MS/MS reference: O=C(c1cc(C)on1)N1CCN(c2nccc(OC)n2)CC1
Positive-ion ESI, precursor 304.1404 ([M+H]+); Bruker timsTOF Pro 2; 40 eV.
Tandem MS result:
70.0291;6 83.0606;9 95.0611;6 96.0449;8 109.0404;57 110.0245;41 126.0670;52 138.0671;13 150.0671;11 152.0827;100 153.0668;24 164.0830;7 178.0981;24 179.0922;32 195.1244;5 221.1041;23
